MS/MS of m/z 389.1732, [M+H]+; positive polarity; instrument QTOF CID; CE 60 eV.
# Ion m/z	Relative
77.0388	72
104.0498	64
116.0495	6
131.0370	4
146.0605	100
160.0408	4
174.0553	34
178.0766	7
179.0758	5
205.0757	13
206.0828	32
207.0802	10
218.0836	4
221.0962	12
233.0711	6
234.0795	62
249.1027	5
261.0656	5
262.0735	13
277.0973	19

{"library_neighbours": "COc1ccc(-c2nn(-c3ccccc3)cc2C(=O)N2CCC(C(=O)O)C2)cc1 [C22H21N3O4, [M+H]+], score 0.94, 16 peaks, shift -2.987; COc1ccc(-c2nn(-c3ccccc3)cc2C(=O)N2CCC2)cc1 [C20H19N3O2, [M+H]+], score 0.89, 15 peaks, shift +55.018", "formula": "C21H20N6O2", "diagnostic_ions": "77.0388 = phenyl", "smiles": "COc1ccc(-c2nn(-c3ccccc3)cc2C(=O)N(C)Cc2nnc[nH]2)cc1"}
